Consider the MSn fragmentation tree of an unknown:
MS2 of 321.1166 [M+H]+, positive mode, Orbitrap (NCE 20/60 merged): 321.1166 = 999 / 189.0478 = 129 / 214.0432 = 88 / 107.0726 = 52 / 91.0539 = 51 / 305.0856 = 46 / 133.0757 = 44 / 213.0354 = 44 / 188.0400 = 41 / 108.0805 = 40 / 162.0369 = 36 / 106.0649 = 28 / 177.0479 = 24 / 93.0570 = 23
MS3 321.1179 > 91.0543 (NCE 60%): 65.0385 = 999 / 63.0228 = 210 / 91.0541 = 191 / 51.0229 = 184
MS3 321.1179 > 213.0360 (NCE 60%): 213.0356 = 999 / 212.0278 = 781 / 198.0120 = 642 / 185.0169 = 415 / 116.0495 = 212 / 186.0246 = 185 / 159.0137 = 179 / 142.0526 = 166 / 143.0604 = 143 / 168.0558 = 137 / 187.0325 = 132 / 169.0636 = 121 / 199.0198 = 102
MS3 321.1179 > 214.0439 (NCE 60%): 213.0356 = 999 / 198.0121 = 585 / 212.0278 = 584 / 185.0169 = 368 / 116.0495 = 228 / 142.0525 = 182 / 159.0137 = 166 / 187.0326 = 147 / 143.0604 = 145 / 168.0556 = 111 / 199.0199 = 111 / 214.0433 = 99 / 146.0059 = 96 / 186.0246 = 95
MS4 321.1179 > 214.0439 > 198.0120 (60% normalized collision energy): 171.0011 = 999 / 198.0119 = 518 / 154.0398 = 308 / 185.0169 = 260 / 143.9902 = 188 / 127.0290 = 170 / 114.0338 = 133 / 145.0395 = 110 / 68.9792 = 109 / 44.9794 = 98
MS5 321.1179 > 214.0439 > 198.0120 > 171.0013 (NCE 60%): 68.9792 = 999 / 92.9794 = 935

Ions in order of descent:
C18H17N4S+ -(C11H10N4S)-> C7H7+
C18H17N4S+ -(C7H10N)-> C11H7N3S+
C18H17N4S+ -(C7H9N)-> C11H8N3S+ -(CH4)-> C10H4N3S+ -(CHN)-> C9H3N2S+
Question: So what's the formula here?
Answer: C18H16N4S
Question: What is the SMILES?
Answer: c12ncnc(Nc3cccc(C)c3)c1sc1c(C)cc(C)nc12
